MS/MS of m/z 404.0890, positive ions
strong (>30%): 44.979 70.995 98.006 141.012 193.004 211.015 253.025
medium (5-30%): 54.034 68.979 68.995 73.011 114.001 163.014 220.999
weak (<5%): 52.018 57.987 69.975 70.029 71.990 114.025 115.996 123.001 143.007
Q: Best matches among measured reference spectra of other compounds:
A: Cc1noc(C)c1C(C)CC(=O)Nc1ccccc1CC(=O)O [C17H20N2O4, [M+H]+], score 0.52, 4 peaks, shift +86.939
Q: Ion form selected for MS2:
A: [M+H]+
Q: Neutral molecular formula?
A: C16H16F3N3O4S
Q: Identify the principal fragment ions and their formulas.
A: 253.025 C8H8F3N2O2S+, 211.015 C6H6F3N2OS+, 193.004 C6H4F3N2S+, 98.006 C4H4NS+, 68.995 CF3+
Q: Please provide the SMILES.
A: FC(F)(F)C(NC(=O)COc1ccccc1)(Nc1nc(C)cs1)C(=O)OC
Q: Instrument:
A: Orbitrap ID-X, MSn scans merged into one pseudo-MS2
Q: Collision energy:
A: merged NCE 15/20/40/60
